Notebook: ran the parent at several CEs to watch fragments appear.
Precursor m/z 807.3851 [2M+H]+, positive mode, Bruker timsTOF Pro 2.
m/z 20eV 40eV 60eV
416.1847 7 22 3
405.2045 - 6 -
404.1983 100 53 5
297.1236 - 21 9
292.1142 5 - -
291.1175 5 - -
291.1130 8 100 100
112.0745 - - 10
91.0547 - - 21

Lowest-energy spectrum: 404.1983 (C24H26N3O3+) on top. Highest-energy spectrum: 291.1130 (C18H15N2O2+) on top.
Which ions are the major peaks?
404.1983 C24H26N3O3+; 297.1236 C17H17N2O3+; 291.1130 C18H15N2O2+; 91.0547 C7H7+
Formula:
C24H25N3O3
Structure, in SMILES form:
c1cccc2c1N1C(=O)CCC1(C(=O)N(C)CC1CC1)N(Cc1ccccc1)C2=O
